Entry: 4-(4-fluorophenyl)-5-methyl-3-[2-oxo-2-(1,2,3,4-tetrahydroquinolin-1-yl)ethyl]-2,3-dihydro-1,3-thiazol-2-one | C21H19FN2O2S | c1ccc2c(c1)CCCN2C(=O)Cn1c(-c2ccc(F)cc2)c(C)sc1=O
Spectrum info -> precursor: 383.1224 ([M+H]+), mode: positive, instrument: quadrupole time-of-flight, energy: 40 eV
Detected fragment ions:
mass,Int. %,Annotation
194.0442,100,C10H9FNS+
222.0391,20,C11H9FNOS+
167.0332,6,
196.0407,5,
162.0718,3,
CCS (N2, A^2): 178.4
